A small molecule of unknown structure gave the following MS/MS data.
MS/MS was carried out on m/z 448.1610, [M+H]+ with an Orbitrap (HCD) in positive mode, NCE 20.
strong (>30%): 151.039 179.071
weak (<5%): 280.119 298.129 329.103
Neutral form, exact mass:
447.1529
Parent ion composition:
C22H26NO9+
Main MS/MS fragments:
179.071 C10H11O3+, 151.039 C8H7O3+
State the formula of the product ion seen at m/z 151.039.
C8H7O3+
Going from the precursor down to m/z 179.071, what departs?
C12H15NO6
Which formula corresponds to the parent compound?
C22H25NO9
What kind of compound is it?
Phenylpropanoids and polyketides > Depsides and depsidones
Identify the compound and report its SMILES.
Cc1cc(OC(=O)c2c(C)c(C)c(O)c(C)c2O)cc(O)c1C(=O)NC(C(=O)O)C(C)O
